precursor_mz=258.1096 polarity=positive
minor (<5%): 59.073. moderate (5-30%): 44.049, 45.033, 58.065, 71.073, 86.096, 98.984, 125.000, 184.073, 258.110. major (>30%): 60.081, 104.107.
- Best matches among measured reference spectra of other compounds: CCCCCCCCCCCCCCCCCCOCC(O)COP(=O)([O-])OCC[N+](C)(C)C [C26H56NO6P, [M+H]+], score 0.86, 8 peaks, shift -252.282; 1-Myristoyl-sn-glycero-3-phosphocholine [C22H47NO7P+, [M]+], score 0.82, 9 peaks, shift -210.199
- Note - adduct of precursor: [M]+
- Which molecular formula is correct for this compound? C8H21NO6P+
- Which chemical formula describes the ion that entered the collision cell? C8H21NO6P+
- Structure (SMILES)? C[N+](C)(C)CCOP(=O)(O)OCC(O)CO
- Identity: Choline Alfoscerate
- What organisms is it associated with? Homo sapiens, Caenorhabditis elegans
- Which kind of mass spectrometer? Orbitrap ID-X, MSn scans merged into one pseudo-MS2
- Energy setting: merged NCE 20/30/40/60
